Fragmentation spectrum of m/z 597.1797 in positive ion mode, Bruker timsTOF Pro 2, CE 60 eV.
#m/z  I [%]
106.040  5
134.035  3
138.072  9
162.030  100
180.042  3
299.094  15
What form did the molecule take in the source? [2M+H]+. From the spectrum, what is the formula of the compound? C15H11FN4O2. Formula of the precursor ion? C30H23F2N8O4+. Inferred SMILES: O=C(c1ccnc2[nH]c(O)nc12)N1CCc2cccc(F)c21.
